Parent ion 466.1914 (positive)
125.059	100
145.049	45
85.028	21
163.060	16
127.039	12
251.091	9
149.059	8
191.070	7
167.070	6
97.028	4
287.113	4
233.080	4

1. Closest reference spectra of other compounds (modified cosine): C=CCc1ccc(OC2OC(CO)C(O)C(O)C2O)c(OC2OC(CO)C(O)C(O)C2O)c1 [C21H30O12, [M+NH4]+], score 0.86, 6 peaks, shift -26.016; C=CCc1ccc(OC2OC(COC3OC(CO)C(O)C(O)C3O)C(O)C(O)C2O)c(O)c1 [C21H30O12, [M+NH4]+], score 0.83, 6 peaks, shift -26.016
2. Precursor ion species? [M+NH4]+
3. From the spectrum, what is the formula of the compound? C19H28O12
4. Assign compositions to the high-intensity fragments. 251.091 C13H15O5+, 191.070 C11H11O3+, 163.060 C6H11O5+, 149.059 C9H9O2+, 145.049 C6H9O4+, 127.039 C6H7O3+, 125.059 C7H9O2+, 85.028 C4H5O2+
5. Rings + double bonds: 6
6. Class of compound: Organooxygen compounds
7. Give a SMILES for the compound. Cc1cc(O)cc(OC2OC(COC3OC(CO)C(O)C(O)C3O)C(O)C(O)C2O)c1
8. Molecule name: Orcinol gentiobioside
9. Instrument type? Orbitrap ID-X
10. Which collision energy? NCE 20
